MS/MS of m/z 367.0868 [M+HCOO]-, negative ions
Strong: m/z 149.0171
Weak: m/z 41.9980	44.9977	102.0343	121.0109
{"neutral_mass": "322.0888", "candidate_formulas": "C9H15F5N4OS (-0.2 ppm), C11H21F3O3S2 (+0.5 ppm), C17H14N4OS (-0.7 ppm), C14H12F2N4O3 (+2.6 ppm); 33 CHNOPSFCl formulas within 5 ppm", "formula": "C17H14N4OS", "rdbe": "13", "smiles": "N#Cc1cccc(C(=O)NCCn2ccc(-c3cccs3)n2)c1", "instrument": "Orbitrap ID-X", "collision_energy": "NCE 60"}
